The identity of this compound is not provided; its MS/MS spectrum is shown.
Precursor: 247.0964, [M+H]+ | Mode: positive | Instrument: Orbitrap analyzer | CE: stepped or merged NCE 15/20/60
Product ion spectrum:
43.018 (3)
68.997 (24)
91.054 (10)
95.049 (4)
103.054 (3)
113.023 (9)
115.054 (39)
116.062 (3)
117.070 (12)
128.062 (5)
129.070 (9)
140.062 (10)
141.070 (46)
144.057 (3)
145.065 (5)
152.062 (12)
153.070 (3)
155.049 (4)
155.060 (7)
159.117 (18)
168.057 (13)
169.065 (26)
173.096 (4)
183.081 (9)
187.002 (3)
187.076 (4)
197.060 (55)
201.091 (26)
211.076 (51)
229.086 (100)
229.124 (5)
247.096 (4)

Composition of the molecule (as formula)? C14H14O4. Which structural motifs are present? lactone, alcohol, methoxy, benzene ring. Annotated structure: COC1=CC(=O)OC(C=Cc2ccccc2)C1O.
